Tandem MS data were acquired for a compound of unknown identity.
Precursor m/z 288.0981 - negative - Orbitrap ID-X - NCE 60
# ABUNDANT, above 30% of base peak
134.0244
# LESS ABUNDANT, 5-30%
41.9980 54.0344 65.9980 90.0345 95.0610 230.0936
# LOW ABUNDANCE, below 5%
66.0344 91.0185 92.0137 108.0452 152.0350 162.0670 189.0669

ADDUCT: [M-H]-
NEUTRAL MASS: 289.1063
FRAGMENTS: 230.0936 C12H12N3O2-, 134.0244 C7H4NO2-, 95.0610 C5H7N2-, 90.0345 C6H4N-, 41.9980 CNO-
DIAGNOSTIC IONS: 41.9980 = cyanate
FORMULA: C14H15N3O4
GROUPS: carboxylic acid, amide, benzene ring, pyrazole
SMILES: Cc1cc(C(=O)Nc2cccc(OCC(=O)O)c2)n(C)n1
